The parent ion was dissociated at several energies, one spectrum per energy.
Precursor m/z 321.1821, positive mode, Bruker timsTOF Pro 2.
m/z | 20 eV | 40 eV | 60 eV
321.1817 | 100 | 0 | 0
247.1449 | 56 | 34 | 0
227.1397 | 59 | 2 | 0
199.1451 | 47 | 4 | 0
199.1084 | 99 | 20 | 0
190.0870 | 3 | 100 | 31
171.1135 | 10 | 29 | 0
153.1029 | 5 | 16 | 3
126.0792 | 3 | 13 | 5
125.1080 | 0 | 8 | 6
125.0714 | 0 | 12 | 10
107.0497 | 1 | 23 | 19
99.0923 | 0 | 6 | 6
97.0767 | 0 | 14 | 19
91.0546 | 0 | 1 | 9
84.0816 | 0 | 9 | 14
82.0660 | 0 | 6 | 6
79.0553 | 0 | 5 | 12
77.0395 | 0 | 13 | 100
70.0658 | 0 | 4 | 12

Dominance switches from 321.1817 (C17H25N2O4+) to 77.0395 (C6H5+) across the collision energy range.
Q: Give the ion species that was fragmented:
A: [M+H]+
Q: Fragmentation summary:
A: 247.1449 C14H19N2O2+; 227.1397 C11H19N2O3+; 199.1451 C10H19N2O2+; 199.1084 C9H15N2O3+; 190.0870 C11H12NO2+; 171.1135 C8H15N2O2+; 153.1029 C8H13N2O+; 126.0792 C6H10N2O+
Q: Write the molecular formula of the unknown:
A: C17H24N2O4
Q: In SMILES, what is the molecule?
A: CCOC(=O)C(C)N1CCCN(C(=O)Oc2ccccc2)CC1
